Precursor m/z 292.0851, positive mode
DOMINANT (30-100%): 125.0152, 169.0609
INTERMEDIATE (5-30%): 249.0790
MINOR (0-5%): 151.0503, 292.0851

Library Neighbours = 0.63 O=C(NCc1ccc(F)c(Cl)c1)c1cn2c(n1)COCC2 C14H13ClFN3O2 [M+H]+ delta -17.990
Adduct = [M+H]+
Neutral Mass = 291.0775
Formula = C14H14ClN3O2
Precursor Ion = C14H15ClN3O2+
Diagnostic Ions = 125.0152 = chlorobenzyl
Groups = amide, benzene ring, imidazole, aryl chloride
Smiles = O=C(NCc1ccc(Cl)cc1)c1cn2c(n1)COCC2
Instrument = Orbitrap ID-X
Collision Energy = 30% (normalized)
